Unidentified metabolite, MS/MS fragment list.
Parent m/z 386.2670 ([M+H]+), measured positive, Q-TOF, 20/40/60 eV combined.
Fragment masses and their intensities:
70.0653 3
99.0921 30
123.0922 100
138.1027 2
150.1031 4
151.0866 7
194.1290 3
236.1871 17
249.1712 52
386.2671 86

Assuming [M+H]+, what neutral mass results? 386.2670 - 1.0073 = 385.2597 Da.
Accurate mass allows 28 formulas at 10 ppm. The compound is C20H31N7O (+1.9 ppm, 9 rings plus double bonds).
Fragment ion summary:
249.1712 C13H21N4O+, loss of C7H11N3
236.1871 C12H22N5+, loss of C8H10N2O
151.0866 C8H11N2O+, loss of C12H21N5
123.0922 C7H11N2+, loss of C13H21N5O
99.0921 C5H11N2+, loss of C15H21N5O
The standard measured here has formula C20H31N7O and structure Cc1nn(C)c(C)c1CC(=O)N1CCN(Cc2nnc3n2CCCCC3)CC1.
